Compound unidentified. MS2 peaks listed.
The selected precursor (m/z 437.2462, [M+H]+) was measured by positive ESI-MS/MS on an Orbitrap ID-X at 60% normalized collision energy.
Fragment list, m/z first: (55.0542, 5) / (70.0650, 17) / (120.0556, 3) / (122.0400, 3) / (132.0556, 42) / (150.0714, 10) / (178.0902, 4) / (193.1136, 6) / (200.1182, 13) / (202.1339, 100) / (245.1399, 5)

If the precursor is [M+H]+, then M = 437.2462 - 1.0073 = 436.2389 Da.
Taking C24H29FN6O from the 50 candidates at 5 ppm (+0.5 ppm error, RDBE 13).
Candidate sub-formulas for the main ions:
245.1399 C13H17N4O+, loss of C11H13FN2
193.1136 C11H14FN2+, loss of C13H16N4O
178.0902 C10H11FN2+, loss of C14H19N4O
150.0714 C9H9FN+, loss of C15H21N5O
132.0556 C7H6N3+, loss of C17H24FN3O
70.0650 C4H8N+, loss of C20H22FN5O
55.0542 C4H7+, loss of C20H23FN6O
Substructures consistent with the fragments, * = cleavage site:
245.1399 *c1nc(-c2ccc(N3CCC(C)CC3)nc2)no1
193.1136 *CN1CCN(c2ccccc2F)CC1
178.0902 *N1CCN(c2ccccc2F)CC1
Everything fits CC1CCN(c2ccc(-c3noc(CN4CCN(c5ccccc5F)CC4)n3)cn2)CC1, a C24H29FN6O molecule.
